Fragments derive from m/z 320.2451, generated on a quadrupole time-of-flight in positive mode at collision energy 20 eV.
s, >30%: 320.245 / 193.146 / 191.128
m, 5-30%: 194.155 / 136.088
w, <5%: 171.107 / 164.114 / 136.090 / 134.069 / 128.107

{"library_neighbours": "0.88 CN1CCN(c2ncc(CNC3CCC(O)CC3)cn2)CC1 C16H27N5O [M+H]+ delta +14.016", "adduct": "[M+H]+", "candidate_formulas": "C17H29N5O (+1.9 ppm), C15H34N3O2P (-3.3 ppm), C17H37NS2 (+3.4 ppm), C14H33N5OS (-8.6 ppm); 7 CHNOPSFCl formulas within 10 ppm", "formula": "C17H29N5O", "rdbe": "6", "groups": "tertiary amine, piperazine, morpholine, pyrimidine", "smiles": "CC1CN(Cc2cnc(N3CCN(C)CC3)nc2)C(C)(C)CO1"}
